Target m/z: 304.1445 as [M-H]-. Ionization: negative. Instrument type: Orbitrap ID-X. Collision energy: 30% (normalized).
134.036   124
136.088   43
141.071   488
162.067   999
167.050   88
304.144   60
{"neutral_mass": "305.1528", "formula": "C19H19N3O", "fragments": "162.067 C8H8N3O-, 141.071 C11H9-, 134.036 C6H4N3O-", "name": "CDK5 inhibitor 20-223", "smiles": "C(=O)(Cc1ccc2ccccc2c1)Nc1cc(C2CCC2)[nH]n1"}
